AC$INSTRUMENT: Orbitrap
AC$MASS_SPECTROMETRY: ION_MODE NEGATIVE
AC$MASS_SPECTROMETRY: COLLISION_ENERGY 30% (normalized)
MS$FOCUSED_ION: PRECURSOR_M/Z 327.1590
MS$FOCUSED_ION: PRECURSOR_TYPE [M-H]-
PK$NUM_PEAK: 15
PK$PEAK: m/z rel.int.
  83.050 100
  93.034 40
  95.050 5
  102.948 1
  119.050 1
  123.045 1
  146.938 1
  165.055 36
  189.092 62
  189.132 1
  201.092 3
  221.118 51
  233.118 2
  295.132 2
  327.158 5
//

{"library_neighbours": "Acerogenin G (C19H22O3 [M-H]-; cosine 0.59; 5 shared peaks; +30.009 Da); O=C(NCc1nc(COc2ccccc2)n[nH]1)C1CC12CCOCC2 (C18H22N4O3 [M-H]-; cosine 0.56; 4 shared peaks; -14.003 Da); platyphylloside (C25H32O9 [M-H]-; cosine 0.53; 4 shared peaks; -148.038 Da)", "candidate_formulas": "C20H24O4 (-3.6 ppm), C8H22ClFN10O (+3.7 ppm), C16H20N6O2 (+4.6 ppm); 20 CHNOPSFCl formulas within 5 ppm", "formula": "C20H24O4", "smiles": "COC(CCc1ccc(O)cc1)CC(=O)CCc1ccc(O)cc1"}
